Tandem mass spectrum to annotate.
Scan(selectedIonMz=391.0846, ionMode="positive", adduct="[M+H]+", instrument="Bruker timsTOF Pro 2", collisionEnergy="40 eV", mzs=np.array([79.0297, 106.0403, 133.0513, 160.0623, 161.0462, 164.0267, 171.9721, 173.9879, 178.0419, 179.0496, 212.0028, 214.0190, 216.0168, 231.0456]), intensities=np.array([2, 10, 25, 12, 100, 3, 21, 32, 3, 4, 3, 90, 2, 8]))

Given [M+H]+, one obtains M = 391.0846 - 1.0073 = 390.0773 Da.
Elemental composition C17H16Cl2N6O (+2.7 ppm, RDBE 12), picked from 204 formulas within 10 ppm.
Sub-formulas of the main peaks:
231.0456 C10H13Cl2N2+, loss of C7H4N4O
214.0190 C10H10Cl2N+, loss of C7H7N5O
173.9879 C7H6Cl2N+, loss of C10H11N5O
171.9721 C7H4Cl2N+, loss of C10H13N5O
161.0462 C7H5N4O+, loss of C10H12Cl2N2
160.0623 C7H6N5+, loss of C10H11Cl2NO
133.0513 C6H5N4+, loss of C11H12Cl2N2O
Bond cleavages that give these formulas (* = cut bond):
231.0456 *NC1CCN(c2ccc(Cl)cc2Cl)C1
214.0190 *C1CCN(c2ccc(Cl)cc2Cl)C1
161.0462 *C(=O)Cc1nc2ncccn2n1
133.0513 *Cc1nc2ncccn2n1
Identified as O=C(Cc1nc2ncccn2n1)NC1CCN(c2ccc(Cl)cc2Cl)C1 (molecular formula C17H16Cl2N6O).
